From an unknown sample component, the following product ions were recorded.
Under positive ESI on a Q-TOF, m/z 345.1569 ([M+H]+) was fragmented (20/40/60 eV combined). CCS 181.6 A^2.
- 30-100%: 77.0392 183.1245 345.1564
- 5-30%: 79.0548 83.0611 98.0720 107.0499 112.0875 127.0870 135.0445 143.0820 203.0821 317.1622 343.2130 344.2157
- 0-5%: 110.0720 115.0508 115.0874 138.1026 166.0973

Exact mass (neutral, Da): 344.1485. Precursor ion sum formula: C17H21N4O4+. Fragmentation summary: 183.1245 C8H15N4O+; 143.0820 C6H11N2O2+; 107.0499 C7H7O+; 79.0548 C6H7+; 77.0392 C6H5+. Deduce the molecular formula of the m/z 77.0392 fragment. C6H5+. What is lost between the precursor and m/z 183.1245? C9H6O3. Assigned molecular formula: C17H20N4O4. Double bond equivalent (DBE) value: 10. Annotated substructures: lactam; piperazine; furan. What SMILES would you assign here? CCN1CCN(CCc2noc(C3CC3c3ccco3)n2)C(=O)C1=O. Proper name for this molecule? 1-ethyl-4-(2-{5-[2-(furan-2-yl)cyclopropyl]-1,2,4-oxadiazol-3-yl}ethyl)piperazine-2,3-dione.
